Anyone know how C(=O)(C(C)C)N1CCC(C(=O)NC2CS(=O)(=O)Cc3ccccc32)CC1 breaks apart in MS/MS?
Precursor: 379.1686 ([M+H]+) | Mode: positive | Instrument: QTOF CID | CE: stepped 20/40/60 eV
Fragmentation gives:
**MAJOR (over 30%)** 112.0761 [C6H10NO+]; 309.1273 [C15H21N2O3S+]; 379.1691 [C19H27N2O4S+]
**MODERATE (5 to 30%)** 84.0815 [C5H10N+]; 117.0704 [C9H9+]
**MINOR (up to 5%)** 94.0656 [C6H8N+]; 115.0545 [C9H7+]; 129.1026 [C6H13N2O+]; 182.1181 [C10H16NO2+]; 199.1445 [C10H19N2O2+]
